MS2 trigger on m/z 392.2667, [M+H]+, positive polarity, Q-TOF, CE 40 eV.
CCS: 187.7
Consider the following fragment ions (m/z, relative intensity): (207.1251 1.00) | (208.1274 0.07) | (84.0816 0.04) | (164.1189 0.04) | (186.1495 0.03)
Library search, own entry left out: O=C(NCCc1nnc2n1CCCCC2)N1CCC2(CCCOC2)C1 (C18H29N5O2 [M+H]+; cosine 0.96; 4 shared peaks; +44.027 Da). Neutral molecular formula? C20H33N5O3. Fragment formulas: 207.1251 C10H15N4O+, 186.1495 C10H20NO2+, 164.1189 C9H14N3+, 84.0816 C5H10N+. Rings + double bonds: 7. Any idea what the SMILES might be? O=C(NCCc1nnc2n1CCCCC2)N1CCC(OCC2CCCO2)CC1.
